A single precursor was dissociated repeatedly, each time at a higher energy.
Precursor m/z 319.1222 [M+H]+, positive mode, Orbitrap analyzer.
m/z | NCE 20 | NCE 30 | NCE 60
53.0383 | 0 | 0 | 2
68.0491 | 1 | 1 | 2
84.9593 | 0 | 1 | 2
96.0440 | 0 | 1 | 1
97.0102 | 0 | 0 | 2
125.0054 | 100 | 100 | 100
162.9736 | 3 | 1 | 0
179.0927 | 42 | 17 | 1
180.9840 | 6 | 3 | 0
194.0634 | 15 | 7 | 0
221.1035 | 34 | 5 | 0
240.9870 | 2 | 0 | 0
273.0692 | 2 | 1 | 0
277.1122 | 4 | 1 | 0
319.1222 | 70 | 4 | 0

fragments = 221.1035 C10H13N4O2+; 194.0634 C10H12NOS+; 179.0927 C8H11N4O+; 125.0054 C6H5OS+
formula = C15H18N4O2S
smiles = CC(=O)Nc1cnn(C2CCN(C(=O)c3cc(C)cs3)C2)c1
